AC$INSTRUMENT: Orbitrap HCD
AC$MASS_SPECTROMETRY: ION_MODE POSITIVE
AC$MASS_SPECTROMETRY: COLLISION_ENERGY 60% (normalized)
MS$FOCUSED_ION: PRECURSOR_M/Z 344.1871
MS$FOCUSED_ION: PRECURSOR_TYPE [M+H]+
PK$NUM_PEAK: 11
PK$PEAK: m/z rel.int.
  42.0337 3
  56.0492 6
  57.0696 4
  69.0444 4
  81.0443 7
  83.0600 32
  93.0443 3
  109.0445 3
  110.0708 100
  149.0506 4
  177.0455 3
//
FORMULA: C18H22FN5O
SMILES: c1(-c2ccc(F)c(C)c2)noc(C(C)Nc2cnn(C(C)(C)C)c2)n1
